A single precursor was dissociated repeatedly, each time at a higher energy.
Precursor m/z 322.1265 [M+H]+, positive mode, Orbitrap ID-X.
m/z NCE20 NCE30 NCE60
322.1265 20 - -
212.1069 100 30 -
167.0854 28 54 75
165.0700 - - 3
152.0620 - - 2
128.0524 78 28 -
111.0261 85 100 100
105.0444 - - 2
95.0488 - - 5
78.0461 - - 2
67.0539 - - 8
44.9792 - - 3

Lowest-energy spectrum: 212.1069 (C14H14NO+) on top. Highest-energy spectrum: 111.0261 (C6H7S+) on top.
Annotate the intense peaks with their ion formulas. 212.1069 C14H14NO+; 167.0854 C13H11+; 128.0524 C6H10NS+; 111.0261 C6H7S+
Proposed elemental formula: C20H19NOS
Report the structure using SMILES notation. O=C(Cc1ccc(-c2ccccc2)cc1)NCCc1cccs1
